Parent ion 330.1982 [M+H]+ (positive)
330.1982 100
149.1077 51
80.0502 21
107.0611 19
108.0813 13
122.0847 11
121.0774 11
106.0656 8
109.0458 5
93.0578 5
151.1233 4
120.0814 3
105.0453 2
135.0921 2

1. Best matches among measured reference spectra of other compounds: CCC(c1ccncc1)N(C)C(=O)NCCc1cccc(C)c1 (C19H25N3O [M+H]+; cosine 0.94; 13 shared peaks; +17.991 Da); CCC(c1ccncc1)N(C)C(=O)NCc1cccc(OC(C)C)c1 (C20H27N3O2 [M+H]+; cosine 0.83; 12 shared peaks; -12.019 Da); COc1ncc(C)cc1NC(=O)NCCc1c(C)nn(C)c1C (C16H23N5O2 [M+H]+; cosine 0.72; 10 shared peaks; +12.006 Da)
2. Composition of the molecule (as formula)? C19H24FN3O
3. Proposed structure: CCC(c1ccncc1)N(C)C(=O)NC(C)Cc1ccc(F)cc1
4. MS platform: Bruker timsTOF Pro 2
5. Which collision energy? 20/40/60 eV combined
6. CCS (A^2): 174.3
